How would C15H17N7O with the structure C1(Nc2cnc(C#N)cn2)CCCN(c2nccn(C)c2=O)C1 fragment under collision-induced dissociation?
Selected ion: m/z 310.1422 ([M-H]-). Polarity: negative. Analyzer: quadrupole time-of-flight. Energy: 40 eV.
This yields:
ProductMz	Abund	label
81.0323	0.10
92.0251	0.21	C4H2N3-
96.0563	0.08	C4H6N3-
109.0268	0.13
110.0355	0.04	C4H4N3O-
118.0410	0.15	C6H4N3-
119.0367	1.00	C5H3N4-
124.0513	0.52	C5H6N3O-
132.0438	0.25
132.0599	0.03
138.0674	0.05	C6H8N3O-
144.0558	0.10
145.0509	0.07
158.0604	0.03
185.0807	0.07
310.1426	0.04	C15H16N7O-
Collision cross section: 170.6
